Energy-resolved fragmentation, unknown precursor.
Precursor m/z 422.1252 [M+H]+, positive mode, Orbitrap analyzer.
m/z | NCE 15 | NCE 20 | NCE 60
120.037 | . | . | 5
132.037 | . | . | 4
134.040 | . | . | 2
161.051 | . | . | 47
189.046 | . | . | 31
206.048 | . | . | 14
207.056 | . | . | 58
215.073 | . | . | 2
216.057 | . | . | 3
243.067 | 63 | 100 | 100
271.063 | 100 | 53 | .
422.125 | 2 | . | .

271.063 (C13H8FN4O2+) rules the low-energy spectrum, and 243.067 (C12H8FN4O+) rules the high-energy one.
fragments	271.063 C13H8FN4O2+; 243.067 C12H8FN4O+
formula	C21H16FN5O4
smiles	O=C(Cn1ncn2nc(-c3ccc(F)cc3)cc2c1=O)Nc1ccc2c(c1)OCCO2
